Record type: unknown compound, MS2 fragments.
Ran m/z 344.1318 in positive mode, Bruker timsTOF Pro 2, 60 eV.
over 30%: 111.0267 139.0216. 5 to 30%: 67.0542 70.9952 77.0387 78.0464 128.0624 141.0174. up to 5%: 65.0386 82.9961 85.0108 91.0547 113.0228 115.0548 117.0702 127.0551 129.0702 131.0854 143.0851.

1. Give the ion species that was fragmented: [M+H]+
2. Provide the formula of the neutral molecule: C19H21NO3S
3. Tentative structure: Cc1cc(C(=O)N2CCC(C(=O)O)(c3ccccc3)CC2)c(C)s1
